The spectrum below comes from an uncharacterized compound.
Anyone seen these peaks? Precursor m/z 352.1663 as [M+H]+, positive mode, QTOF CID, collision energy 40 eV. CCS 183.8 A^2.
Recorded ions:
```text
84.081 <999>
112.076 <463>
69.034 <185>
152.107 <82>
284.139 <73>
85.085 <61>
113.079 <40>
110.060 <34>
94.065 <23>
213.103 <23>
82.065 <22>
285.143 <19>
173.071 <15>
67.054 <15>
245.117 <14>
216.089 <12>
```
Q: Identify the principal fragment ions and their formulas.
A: 284.139 C16H18N3O2+; 152.107 C9H14NO+; 112.076 C6H10NO+; 84.081 C5H10N+; 69.034 C4H5O+
Q: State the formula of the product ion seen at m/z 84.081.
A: C5H10N+
Q: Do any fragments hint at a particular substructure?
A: 84.081 = tetrahydropyridinium (piperidine type)
Q: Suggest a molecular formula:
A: C20H21N3O3
Q: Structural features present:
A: amide, benzene ring, piperidine, alkyne
Q: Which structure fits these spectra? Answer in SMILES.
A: C#CCOc1cccc(-c2noc(C3CCCN(C(=O)C4CC4)C3)n2)c1
